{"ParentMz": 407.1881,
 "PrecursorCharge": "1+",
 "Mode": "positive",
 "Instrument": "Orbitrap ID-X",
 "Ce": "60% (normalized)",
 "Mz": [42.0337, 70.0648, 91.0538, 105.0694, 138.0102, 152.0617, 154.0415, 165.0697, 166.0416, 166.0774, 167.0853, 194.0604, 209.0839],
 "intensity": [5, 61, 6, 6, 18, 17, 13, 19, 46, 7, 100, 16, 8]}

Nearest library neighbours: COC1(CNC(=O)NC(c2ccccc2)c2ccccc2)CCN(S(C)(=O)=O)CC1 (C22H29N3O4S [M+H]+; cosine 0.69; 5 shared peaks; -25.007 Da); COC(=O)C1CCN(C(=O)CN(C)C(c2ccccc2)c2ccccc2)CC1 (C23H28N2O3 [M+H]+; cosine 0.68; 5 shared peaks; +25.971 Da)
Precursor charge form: [M+H]+
Which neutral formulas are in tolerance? C25H27ClN2O (-0.9 ppm), C10H31ClN10OS2 (-1.0 ppm), C22H27FO6 (+4.1 ppm); 65 CHNOPSFCl formulas within 5 ppm
Chemical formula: C25H27ClN2O
Fragment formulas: 167.0853 C13H11+, 166.0416 C9H9ClN+, 165.0697 C13H9+, 138.0102 C7H5ClN+, 70.0648 C4H8N+
Class-specific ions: 91.0538 = benzyl/tropylium
Rings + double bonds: 13
SMILES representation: OC(CN1CCN(c2cccc(Cl)c2)CC1)C(c1ccccc1)c1ccccc1
